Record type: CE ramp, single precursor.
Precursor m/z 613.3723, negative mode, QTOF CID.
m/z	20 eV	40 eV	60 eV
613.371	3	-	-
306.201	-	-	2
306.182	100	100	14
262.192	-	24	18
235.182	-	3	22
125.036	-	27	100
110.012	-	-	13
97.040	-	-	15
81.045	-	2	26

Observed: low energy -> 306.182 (C16H24N3O3-) base peak; high energy -> 125.036 (C5H5N2O2-) base peak.
What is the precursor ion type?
[2M-H]-
Assigned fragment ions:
306.182 C16H24N3O3-, 262.192 C15H24N3O-, 125.036 C5H5N2O2-, 97.040 C4H5N2O-, 81.045 C4H5N2-
Formula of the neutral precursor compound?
C16H25N3O3
Structure, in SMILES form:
CC(C)CCC1CCCC1NC(=O)c1cc(C(=O)O)nn1C
